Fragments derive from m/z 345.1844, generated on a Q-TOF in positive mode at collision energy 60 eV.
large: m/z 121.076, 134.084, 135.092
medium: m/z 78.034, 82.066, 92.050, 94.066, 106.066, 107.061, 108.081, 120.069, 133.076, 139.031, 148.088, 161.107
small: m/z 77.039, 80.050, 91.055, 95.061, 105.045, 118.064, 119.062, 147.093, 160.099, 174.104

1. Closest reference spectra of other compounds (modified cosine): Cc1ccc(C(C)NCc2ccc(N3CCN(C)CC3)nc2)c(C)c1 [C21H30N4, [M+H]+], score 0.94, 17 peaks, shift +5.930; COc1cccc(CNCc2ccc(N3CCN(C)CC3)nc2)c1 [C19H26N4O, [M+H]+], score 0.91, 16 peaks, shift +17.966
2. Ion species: [M+H]+
3. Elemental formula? C19H25ClN4
4. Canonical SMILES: Cc1ccc(CNCc2ccc(N3CCN(C)CC3)nc2)cc1Cl
